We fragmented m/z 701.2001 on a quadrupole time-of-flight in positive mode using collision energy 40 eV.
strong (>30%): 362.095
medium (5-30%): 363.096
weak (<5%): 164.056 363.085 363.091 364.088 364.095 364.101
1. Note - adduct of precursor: [2M+Na]+
2. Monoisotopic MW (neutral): 339.1041
3. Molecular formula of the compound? C18H17N3O2S
